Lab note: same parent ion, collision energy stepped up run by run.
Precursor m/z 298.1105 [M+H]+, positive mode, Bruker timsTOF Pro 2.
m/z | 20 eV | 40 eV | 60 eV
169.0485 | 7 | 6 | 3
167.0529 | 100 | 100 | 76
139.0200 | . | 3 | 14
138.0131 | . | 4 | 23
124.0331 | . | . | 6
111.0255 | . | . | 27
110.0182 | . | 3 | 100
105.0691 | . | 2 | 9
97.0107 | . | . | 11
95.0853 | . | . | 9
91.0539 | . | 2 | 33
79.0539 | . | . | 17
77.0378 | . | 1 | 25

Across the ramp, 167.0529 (C9H11OS+) is the base peak at the low end and 110.0182 (C6H6S+) at the high end.
Fragments: 167.0529 C9H11OS+, 139.0200 C7H7OS+, 138.0131 C7H6OS+, 111.0255 C6H7S+, 110.0182 C6H6S+, 97.0107 C5H5S+
Formula: C14H19NO4S
Smiles: CCCc1cc(C(=O)N2CCOCC2C(=O)O)sc1C
